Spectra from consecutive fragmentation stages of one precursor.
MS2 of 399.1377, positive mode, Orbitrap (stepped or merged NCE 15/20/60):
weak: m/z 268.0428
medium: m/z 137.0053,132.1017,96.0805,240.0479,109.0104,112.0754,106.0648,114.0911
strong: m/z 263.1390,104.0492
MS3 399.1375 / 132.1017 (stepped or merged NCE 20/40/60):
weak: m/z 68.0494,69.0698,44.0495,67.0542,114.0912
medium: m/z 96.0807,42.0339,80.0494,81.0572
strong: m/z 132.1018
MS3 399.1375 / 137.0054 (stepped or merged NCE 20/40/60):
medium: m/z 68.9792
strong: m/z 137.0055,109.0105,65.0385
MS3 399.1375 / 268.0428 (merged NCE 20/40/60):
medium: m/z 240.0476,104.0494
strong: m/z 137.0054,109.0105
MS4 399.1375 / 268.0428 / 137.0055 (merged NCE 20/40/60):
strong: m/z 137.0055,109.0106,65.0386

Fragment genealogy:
C21H23N2O4S+, minus C15H9NO2S gives C6H14NO2+
C21H23N2O4S+, minus C6H13NO2 gives C15H10NO2S+
Question: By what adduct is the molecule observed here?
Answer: [M+H]+
Question: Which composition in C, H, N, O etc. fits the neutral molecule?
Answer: C21H22N2O4S
Question: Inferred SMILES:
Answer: O=C(C(c1ccccc1)n1sc2ccccc2c1=O)N1CC(CO)C(CO)C1
